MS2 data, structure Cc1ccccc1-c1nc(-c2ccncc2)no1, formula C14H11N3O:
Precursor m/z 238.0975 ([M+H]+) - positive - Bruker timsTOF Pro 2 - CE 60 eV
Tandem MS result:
78.0344(0.06)
79.0422(0.49)
92.0372(0.04)
93.0455(0.03)
105.0452(0.69)
121.0403(1.00)
Collision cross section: 157.9
